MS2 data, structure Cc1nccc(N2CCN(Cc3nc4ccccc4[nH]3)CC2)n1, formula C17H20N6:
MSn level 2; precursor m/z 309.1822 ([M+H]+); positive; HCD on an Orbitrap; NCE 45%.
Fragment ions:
strong (>30%): 131.0603 136.0869 162.1026
medium (5-30%): 82.0650 110.0712 179.1293 191.1292
weak (<5%): 56.0495 123.0790 134.0713 160.0870
